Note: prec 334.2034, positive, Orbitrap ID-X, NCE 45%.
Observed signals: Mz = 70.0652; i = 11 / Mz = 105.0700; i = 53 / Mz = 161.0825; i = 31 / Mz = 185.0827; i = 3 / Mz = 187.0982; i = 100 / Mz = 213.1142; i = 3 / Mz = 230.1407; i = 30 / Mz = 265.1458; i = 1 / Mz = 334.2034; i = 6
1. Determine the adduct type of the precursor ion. [M+H]+
2. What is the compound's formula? C20H23N5
3. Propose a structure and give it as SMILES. CC(Nc1nc(N2CCNCC2)nc2ccccc12)c1ccccc1
